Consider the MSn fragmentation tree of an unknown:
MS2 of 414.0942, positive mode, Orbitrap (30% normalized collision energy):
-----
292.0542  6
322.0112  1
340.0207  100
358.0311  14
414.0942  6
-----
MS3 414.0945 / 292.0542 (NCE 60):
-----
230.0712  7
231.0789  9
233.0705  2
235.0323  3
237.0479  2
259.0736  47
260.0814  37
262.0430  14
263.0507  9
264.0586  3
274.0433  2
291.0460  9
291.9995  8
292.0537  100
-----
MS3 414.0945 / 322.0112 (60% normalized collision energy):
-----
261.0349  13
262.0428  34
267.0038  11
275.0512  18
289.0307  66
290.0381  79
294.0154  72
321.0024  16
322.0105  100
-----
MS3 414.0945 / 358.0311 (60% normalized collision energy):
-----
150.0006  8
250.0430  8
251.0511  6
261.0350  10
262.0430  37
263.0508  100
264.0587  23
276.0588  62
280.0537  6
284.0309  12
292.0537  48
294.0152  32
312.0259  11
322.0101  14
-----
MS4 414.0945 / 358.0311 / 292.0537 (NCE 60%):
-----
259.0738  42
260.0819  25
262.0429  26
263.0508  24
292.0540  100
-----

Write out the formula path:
C20H20N3O3S2+, minus C4H10O2S gives C16H10N3OS+
C20H20N3O3S2+, minus C4H12O2 gives C16H8N3OS2+
C20H20N3O3S2+, minus C4H8 gives C16H12N3O3S2+, minus H2O2S gives C16H10N3OS+
Adduct:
[M+H]+
Which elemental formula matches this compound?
C20H19N3O3S2
Which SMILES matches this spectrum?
CC(C)(C)S(=O)(=O)c1cc2c(Nc3ccc4scnc4c3)ccnc2cc1O
